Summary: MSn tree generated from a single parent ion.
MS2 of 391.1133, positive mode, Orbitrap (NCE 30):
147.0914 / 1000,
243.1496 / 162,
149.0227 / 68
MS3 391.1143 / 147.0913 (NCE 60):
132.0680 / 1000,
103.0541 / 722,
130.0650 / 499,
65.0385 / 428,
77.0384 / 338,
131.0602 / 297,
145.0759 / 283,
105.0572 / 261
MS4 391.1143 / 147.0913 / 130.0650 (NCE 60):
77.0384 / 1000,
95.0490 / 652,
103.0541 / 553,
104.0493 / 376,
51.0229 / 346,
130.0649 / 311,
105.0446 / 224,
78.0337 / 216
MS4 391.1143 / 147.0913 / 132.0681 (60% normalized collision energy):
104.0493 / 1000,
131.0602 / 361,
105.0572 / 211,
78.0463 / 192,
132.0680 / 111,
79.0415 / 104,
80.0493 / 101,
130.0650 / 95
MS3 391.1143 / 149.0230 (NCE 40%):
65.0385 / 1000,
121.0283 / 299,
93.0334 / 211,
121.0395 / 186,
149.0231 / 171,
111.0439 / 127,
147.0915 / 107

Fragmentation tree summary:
C19H23N2O3S2+, minus C10H12O3S2 gives C9H11N2+, minus H3N gives C9H8N+
C19H23N2O3S2+, minus C10H12O3S2 gives C9H11N2+, minus CH3 gives C8H8N2+
{"adduct": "[M+H]+", "formula": "C19H22N2O3S2", "smiles": "O=C(Nc1ccc2c(c1)CCCN2S(=O)(=O)c1cccs1)C1CCCC1"}
